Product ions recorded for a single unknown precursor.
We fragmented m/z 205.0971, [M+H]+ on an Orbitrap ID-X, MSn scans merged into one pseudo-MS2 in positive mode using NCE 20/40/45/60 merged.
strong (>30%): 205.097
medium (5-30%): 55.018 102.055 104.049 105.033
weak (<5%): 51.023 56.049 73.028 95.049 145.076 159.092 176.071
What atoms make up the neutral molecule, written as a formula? C11H12N2O2
Propose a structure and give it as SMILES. c1cccc(C2=NCC(C(=O)O)CN2)c1
